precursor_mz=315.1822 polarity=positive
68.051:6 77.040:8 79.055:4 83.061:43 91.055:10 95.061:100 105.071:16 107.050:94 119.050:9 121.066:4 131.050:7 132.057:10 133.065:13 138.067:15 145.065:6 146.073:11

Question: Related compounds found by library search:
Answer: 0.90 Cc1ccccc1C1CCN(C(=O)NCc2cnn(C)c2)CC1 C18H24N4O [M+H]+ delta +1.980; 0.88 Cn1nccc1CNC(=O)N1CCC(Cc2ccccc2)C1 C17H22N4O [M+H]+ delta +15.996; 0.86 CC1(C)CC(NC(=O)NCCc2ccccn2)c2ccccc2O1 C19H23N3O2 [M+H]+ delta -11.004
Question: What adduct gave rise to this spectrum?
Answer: [M+H]+
Question: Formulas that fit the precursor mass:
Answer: C17H22N4O2 (+2.1 ppm), C13H27FO7 (+2.7 ppm), C11H24F2N4O4 (-5.2 ppm), C9H27ClN8S (-5.9 ppm); 28 CHNOPSFCl formulas within 10 ppm
Question: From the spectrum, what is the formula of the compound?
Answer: C17H22N4O2
Question: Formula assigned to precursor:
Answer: C17H23N4O2+
Question: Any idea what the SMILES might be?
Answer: Cc1n[nH]cc1CNC(=O)N1CCC(c2ccc(O)cc2)CC1
Question: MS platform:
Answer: Bruker timsTOF Pro 2
Question: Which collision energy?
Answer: 60 eV
Question: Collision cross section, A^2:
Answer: 172.4
